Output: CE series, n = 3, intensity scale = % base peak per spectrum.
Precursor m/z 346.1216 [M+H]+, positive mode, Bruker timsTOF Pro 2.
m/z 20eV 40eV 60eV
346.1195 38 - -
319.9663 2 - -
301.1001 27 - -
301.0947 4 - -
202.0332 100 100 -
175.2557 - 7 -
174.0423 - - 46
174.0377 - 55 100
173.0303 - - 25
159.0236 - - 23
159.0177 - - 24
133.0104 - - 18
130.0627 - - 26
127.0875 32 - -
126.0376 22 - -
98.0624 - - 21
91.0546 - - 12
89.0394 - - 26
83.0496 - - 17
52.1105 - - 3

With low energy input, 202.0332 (C11H8NOS+) is the prominent product ion; with high energy input, 174.0377 (C10H8NS+) is.
fragments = 301.1001 C16H17N2O2S+, 202.0332 C11H8NOS+, 174.0423 C9H6N2O2+, 174.0377 C10H8NS+, 173.0303 C10H7NS+, 127.0875 C6H11N2O+, 89.0394 C7H5+, 83.0496 C5H7O+
formula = C17H19N3O3S
smiles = Cc1nc(-c2cccc(C(=O)N3CCCC(O)(C(N)=O)C3)c2)cs1
